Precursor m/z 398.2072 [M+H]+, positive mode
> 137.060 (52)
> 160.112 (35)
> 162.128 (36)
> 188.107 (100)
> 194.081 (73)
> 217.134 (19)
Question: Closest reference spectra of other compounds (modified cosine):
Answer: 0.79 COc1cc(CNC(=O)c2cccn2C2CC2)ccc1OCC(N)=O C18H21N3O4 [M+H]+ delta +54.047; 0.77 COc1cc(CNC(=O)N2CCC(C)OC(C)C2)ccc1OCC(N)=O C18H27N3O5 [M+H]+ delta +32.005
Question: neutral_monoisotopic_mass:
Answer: 397.2002
Question: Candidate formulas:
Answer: C14H28F5N3O4 (-0.2 ppm), C22H27N3O4 (-0.6 ppm), C16H28N7O3P (+2.0 ppm); 36 CHNOPSFCl formulas within 5 ppm
Question: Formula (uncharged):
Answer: C22H27N3O4
Question: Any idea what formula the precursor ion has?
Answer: C22H28N3O4+
Question: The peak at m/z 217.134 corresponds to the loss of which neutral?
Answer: C9H11NO3
Question: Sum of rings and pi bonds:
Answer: 11
Question: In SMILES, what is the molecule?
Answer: COc1cc(CNC(=O)N2CCCC2Cc2ccccc2)ccc1OCC(N)=O
Question: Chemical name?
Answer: 2-benzyl-N-{[4-(carbamoylmethoxy)-3-methoxyphenyl]methyl}pyrrolidine-1-carboxamide
Question: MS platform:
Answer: Orbitrap ID-X
Question: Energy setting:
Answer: NCE 30%
